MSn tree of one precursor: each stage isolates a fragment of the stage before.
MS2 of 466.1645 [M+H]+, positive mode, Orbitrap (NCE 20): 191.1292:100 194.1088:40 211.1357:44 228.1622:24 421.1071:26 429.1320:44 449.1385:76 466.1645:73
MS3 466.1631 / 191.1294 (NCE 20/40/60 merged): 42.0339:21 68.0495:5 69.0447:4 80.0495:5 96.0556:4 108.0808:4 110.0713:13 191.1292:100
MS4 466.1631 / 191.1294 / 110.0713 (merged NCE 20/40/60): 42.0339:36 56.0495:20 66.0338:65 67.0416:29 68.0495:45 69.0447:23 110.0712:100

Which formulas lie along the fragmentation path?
C20H23F3N7OS+, minus C10H8F3N3OS gives C10H15N4+, minus C5H7N gives C5H8N3+
- Assigned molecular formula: C20H22F3N7OS
- Ontology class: Azoles / Thiazoles
- Give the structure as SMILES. Cn1ncc(NC(=O)c2nc(-c3c(F)cccc3F)sc2N)c1N1CCC(N)C(F)CC1
